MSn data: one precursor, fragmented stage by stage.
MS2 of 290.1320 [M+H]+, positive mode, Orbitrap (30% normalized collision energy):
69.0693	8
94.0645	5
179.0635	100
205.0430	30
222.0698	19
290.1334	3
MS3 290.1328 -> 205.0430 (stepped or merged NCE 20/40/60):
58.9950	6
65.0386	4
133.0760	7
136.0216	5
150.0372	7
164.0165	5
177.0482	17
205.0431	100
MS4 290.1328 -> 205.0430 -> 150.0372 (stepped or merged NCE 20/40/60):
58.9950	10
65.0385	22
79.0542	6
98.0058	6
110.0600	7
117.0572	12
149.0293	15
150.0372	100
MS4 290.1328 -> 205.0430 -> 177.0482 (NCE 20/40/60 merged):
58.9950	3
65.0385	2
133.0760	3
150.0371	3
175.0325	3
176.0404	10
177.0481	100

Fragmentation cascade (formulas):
C15H20N3OS+ -(C5H11N)-> C10H9N2OS+ -(C2HNO)-> C8H8NS+
C15H20N3OS+ -(C5H11N)-> C10H9N2OS+ -(CO)-> C9H9N2S+
FORMULA: C15H19N3OS
SMILES: Cc1cc(C(=O)NC2(C)CCC2)c(C)n1-c1nccs1
